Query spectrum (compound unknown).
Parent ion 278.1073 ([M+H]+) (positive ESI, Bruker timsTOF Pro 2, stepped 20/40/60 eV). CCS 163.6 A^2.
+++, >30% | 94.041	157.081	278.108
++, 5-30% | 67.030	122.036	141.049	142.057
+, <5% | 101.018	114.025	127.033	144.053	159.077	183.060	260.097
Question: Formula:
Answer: C12H15N5OS
Question: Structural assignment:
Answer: CC(C)(C)c1csc(NC(=O)c2nccnc2N)n1
